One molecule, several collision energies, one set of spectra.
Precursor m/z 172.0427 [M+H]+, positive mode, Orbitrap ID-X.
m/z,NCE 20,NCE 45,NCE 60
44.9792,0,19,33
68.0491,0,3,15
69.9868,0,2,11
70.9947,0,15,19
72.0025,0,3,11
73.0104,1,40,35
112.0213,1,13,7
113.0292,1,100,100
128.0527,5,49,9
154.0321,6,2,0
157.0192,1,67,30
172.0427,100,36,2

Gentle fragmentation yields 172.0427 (C7H10NO2S+) as the main ion, while stronger fragmentation makes 113.0292 (C5H7NS+) the main ion.
fragments: 157.0192 C6H7NO2S+, 128.0527 C6H10NS+, 113.0292 C5H7NS+, 112.0213 C5H6NS+
formula: C7H9NO2S
smiles: CCc1nc(C)c(C(=O)O)s1
